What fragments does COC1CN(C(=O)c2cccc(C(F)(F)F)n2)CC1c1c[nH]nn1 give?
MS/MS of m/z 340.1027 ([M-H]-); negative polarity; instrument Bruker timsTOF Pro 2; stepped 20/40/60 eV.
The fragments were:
moz = 105.046 i = 3 label = C6H5N2-
moz = 106.010 i = 3 label = C6HFN-
moz = 118.041 i = 2 label = C6H4N3-
moz = 126.016 i = 11 label = C6H2F2N-
moz = 133.043 i = 3
moz = 146.022 i = 3 label = C6H3F3N-
moz = 252.076 i = 12
moz = 253.063 i = 5 label = C12H8F3N2O-
moz = 266.055 i = 2
moz = 280.072 i = 5
moz = 308.078 i = 30 label = C13H9F3N5O-
moz = 340.104 i = 100 label = C14H13F3N5O2-
Ion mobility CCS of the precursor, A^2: 175.5
